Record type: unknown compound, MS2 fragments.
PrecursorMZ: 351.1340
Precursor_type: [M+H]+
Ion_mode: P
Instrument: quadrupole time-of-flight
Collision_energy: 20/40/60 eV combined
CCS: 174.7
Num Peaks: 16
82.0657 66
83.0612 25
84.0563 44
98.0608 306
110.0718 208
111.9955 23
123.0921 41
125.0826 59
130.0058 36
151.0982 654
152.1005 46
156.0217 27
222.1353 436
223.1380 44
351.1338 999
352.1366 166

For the [M+H]+ case the neutral comes to 351.1340 - 1.0073 = 350.1267 Da.
87 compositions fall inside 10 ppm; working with C15H19ClN6O2 (+2.6 ppm; RDBE 9).
Annotated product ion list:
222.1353 C10H16N5O+, loss of C5H4ClNO
151.0982 C7H11N4+, loss of C8H9ClN2O2
130.0058 C5H5ClNO+, loss of C10H15N5O
125.0826 C5H9N4+, loss of C10H11ClN2O2
123.0921 C7H11N2+, loss of C8H9ClN4O2
110.0718 C5H8N3+, loss of C10H12ClN3O2
98.0608 C5H8NO+, loss of C10H12ClN5O
84.0563 C3H6N3+, loss of C12H14ClN3O2
82.0657 C5H8N+, loss of C10H12ClN5O2
Observed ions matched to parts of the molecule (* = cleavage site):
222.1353 *CCNC(=O)C1Cn2c(C)nnc2CN1C
151.0982 *C1Cn2c(C)nnc2CN1C
130.0058 *Oc1ncccc1Cl
125.0826 *N(C)Cc1nnc(C)n1*
Assigned: N-{2-[(3-chloropyridin-2-yl)oxy]ethyl}-3,7-dimethyl-5H,6H,7H,8H-[1,2,4]triazolo[4,3-a]pyrazine-6-carboxamide / C15H19ClN6O2 / Cc1nnc2n1CC(C(=O)NCCOc1ncccc1Cl)N(C)C2
